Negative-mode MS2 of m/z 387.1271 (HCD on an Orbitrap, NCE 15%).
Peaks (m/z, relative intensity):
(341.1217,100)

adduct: [M+HCOO]-
neutral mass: 342.1292
candidate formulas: C18H24F2S2 (+0.4 ppm), C18H16F2N4O (-0.9 ppm), C13H28ClN2O2PS (-2.5 ppm), C13H25ClFN2O3P (+4.0 ppm); 33 CHNOPSFCl formulas within 5 ppm
formula: C18H16F2N4O
fragments: 341.1217 C18H15F2N4O-
smiles: O=C(NCc1cc(F)cc(F)c1)c1ccc(-n2nc(C)cc2C)nc1
name: N-[(3,5-DIFLUOROPHENYL)METHYL]-6-(3,5-DIMETHYL-1H-PYRAZOL-1-YL)PYRIDINE-3-CARBOXAMIDE
